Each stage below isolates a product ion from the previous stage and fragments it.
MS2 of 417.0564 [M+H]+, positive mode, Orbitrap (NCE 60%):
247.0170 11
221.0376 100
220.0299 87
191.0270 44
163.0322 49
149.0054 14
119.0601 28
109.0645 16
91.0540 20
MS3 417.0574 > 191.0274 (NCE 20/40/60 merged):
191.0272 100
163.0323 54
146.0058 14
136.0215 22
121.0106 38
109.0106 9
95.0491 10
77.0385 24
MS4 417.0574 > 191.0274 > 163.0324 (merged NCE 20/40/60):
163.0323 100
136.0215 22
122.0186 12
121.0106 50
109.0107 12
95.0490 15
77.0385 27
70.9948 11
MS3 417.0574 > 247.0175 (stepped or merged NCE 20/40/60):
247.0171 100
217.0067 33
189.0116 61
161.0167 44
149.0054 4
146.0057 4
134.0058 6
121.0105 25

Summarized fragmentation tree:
C19H17N2O5S2+ -(C10H10O4S)-> C9H7N2OS+ -(CO)-> C8H7N2S+
C19H17N2O5S2+ -(C8H10O2S)-> C11H7N2O3S+
Formula: C19H16N2O5S2
Smiles: Cc1ccc(S(=O)(=O)CC(=O)Nc2nc(-c3ccc4c(c3)OCO4)cs2)cc1
